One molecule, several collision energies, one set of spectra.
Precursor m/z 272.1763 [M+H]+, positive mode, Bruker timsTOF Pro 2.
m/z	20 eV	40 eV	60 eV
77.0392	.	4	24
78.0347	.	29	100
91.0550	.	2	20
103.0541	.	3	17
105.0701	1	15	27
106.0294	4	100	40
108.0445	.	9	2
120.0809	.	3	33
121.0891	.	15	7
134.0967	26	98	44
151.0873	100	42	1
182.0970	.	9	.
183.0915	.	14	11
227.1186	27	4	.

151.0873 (C8H11N2O+) is most intense at low collision energy but is overtaken by 78.0347 (C5H4N+) at high collision energy.
Q: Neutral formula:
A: C16H21N3O
Q: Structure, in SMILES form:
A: Cc1cccc(N(C)Cc2ccc(C(=O)N(C)C)[nH]2)c1
